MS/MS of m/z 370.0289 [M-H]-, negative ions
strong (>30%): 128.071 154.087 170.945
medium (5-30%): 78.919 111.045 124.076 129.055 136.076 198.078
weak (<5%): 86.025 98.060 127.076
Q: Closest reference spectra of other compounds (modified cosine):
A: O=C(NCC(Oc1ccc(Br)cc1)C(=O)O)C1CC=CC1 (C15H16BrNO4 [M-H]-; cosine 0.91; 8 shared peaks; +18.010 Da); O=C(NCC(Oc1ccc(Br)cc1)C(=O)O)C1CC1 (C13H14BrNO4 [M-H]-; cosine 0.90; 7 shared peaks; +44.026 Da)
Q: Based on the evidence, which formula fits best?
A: C15H18BrNO5
Q: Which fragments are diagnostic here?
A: 78.919 = bromide
Q: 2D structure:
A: O=C(NCC(Oc1ccc(Br)cc1)C(=O)O)C1CCOCC1
Q: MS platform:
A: Bruker timsTOF Pro 2
Q: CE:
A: 40 eV
Q: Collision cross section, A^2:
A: 184.6
